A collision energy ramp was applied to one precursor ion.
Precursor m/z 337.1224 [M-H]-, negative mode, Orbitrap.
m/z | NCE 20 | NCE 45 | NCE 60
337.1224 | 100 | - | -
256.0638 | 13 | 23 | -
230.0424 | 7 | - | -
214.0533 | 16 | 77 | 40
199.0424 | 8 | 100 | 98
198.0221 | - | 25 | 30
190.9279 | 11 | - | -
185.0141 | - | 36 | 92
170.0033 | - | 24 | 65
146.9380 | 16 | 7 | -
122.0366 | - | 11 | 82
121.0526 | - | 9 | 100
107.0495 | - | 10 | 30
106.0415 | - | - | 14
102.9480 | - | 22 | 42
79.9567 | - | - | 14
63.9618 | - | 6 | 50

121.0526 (C7H7NO-) becomes the base peak at high energy, while 337.1224 (C16H21N2O4S-) holds that role at low energy.
FRAGMENTS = 256.0638 C11H14NO4S-; 214.0533 C9H12NO3S-; 199.0424 C9H11O3S-; 198.0221 C8H8NO3S-; 185.0141 C7H7NO3S-; 170.0033 C7H6O3S-; 121.0526 C7H7NO-; 107.0495 C7H7O-
FORMULA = C16H22N2O4S
SMILES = CCOc1ccc(S(=O)(=O)NCC(O)c2cccn2C)cc1C
